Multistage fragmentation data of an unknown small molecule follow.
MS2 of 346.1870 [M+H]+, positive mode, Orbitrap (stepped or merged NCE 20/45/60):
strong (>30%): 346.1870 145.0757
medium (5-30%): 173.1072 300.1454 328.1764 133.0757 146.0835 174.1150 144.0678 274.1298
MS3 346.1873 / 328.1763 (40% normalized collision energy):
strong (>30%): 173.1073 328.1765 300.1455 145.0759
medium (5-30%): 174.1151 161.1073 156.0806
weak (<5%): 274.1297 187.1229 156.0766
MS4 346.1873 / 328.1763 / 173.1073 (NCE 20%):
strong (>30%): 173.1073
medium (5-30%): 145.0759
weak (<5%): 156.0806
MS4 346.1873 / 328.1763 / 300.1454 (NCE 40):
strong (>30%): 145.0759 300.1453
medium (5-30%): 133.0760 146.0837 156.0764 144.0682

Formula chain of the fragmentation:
C17H24N5O3+, minus H2O gives C17H22N5O2+, minus C6H9N3O2 gives C11H13N2+
C17H24N5O3+, minus H2O gives C17H22N5O2+, minus C2H4 gives C15H18N5O2+
Question: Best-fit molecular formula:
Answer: C17H23N5O3
Question: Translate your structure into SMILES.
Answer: COc1cc(OC)nc(NCc2ccnc(N3CCCC(O)C3)c2)n1
